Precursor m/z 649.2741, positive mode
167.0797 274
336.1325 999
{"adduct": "[2M+Na]+", "formula": "C17H19N3O3", "fragments": "336.1325 C17H19N3NaO3+, 167.0797 C6H12N2NaO2+", "groups": "amide, methoxy, benzene ring, pyrrolidine", "smiles": "c1cccc(-c2ccc(C(=O)N3CC(OC)CC3C(N)=O)[nH]2)c1", "name": "(2S,4S)-4-methoxy-1-(5-phenyl-1H-pyrrole-2-carbonyl)pyrrolidine-2-carboxamide", "instrument": "Bruker timsTOF Pro 2", "collision_energy": "stepped 20/40/60 eV", "ccs": "240.5"}
